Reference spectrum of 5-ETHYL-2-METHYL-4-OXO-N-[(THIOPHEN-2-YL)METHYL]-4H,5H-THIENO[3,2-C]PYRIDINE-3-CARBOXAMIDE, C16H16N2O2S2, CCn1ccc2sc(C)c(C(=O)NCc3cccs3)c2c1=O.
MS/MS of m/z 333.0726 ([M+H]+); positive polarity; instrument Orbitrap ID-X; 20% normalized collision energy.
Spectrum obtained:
97.0104,100 C5H5S+
220.0427,38 C11H10NO2S+
249.0692,16 C12H13N2O2S+
333.0724,30 C16H17N2O2S2+
